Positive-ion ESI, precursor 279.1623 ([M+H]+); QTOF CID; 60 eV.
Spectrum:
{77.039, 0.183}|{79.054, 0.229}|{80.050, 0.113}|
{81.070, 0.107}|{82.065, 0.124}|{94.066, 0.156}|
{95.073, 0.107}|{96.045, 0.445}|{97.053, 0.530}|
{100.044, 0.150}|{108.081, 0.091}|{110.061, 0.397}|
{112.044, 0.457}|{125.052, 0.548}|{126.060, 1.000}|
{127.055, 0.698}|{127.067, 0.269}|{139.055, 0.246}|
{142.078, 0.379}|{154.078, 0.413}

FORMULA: C14H19FN4O
SMILES: CCc1ncnc(N2CCCC3C(=O)N(C)CC32)c1F
